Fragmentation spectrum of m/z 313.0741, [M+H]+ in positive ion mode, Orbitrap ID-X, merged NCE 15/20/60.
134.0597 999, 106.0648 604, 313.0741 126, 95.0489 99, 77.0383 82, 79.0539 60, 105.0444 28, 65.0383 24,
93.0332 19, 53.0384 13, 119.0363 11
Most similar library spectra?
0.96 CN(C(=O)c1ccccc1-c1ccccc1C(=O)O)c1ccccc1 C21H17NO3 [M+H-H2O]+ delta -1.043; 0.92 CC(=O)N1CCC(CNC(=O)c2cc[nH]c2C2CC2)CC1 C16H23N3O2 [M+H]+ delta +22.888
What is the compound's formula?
C17H13ClN2O2
Which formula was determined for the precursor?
C17H14ClN2O2+
Which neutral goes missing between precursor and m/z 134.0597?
C9H6ClNO
Putative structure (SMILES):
CN(C(=O)Oc1ccnc2cc(Cl)ccc12)c1ccccc1
